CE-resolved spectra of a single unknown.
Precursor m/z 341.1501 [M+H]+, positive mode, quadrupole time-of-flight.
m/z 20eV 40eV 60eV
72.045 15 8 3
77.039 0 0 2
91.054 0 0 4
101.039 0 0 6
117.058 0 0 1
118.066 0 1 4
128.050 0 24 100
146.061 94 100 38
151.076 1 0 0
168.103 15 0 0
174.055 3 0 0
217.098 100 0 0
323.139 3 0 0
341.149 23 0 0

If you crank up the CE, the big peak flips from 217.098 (C12H13N2O2+) to 128.050 (C9H6N+).
Question: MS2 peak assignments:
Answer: 217.098 C12H13N2O2+, 168.103 C9H14NO2+, 146.061 C9H8NO+, 128.050 C9H6N+, 72.045 C3H6NO+
Question: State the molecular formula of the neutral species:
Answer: C19H20N2O4
Question: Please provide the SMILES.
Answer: COc1ccc(OCCNC(=O)C2CC(=O)Nc3ccccc32)cc1
Question: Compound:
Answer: N-[2-(4-methoxyphenoxy)ethyl]-2-oxo-1,2,3,4-tetrahydroquinoline-4-carboxamide
